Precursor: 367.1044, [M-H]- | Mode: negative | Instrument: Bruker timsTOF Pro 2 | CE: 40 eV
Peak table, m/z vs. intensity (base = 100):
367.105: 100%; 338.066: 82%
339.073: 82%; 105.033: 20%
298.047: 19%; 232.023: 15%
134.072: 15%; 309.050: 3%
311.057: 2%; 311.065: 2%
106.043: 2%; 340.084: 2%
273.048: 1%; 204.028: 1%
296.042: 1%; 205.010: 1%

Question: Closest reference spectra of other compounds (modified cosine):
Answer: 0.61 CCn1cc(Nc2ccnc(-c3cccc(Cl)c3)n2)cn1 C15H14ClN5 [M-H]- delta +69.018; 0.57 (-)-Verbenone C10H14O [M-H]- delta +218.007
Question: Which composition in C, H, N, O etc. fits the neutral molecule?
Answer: C19H17FN4OS
Question: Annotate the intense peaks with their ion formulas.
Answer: 339.073 C17H12FN4OS-; 338.066 C17H11FN4OS-
Question: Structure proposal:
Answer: CCn1ccc(Cc2nc3sc(C)c(-c4ccc(F)cc4)c3c(=O)[nH]2)n1
